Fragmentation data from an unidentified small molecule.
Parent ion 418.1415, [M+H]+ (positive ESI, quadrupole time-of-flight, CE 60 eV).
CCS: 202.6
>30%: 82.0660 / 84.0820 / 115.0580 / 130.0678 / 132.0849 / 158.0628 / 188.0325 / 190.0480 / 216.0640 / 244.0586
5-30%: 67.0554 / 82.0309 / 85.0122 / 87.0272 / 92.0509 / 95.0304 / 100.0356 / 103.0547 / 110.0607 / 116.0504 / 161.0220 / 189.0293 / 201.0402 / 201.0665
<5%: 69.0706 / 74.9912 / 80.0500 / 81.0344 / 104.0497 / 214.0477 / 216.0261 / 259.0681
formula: C18H22F3N3O3S
name: 3-[(methylsulfanyl)methyl]-N-{2-oxo-1-[3-(trifluoromethoxy)phenyl]pyrrolidin-3-yl}pyrrolidine-1-carboxamide
smiles: CSCC1CCN(C(=O)NC2CCN(c3cccc(OC(F)(F)F)c3)C2=O)C1
